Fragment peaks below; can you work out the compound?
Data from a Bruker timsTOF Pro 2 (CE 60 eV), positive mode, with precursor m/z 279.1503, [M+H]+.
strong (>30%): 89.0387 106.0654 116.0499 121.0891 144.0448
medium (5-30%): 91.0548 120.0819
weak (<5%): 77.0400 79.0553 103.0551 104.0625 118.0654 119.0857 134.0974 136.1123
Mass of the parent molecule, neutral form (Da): 278.1419. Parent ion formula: C18H19N2O+. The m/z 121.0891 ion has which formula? C8H11N+. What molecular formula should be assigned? C18H18N2O. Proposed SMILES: Cc1cc(C)c(NC(=O)c2c[nH]c3ccccc23)c(C)c1.
